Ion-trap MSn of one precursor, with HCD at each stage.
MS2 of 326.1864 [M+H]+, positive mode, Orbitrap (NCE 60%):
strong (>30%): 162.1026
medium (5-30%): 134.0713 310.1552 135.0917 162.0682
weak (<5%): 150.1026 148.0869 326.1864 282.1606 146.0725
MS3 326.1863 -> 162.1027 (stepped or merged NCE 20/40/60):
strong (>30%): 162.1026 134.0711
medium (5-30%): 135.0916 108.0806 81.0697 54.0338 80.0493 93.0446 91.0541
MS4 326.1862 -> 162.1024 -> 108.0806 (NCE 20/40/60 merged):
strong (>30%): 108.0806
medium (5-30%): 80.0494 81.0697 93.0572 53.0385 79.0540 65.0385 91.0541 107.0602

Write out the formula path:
C19H24N3O2+ -(C10H12O2)-> C9H12N3+ -(C2H2N2)-> C7H10N+
Top-ranked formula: C19H23N3O2. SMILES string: COc1cc2c(cc1OC)CN(c1ncnc3c1CCCC3)CC2. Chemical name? 4-(6,7-dimethoxy-1,2,3,4-tetrahydroisoquinolin-2-yl)-5,6,7,8-tetrahydroquinazoline.
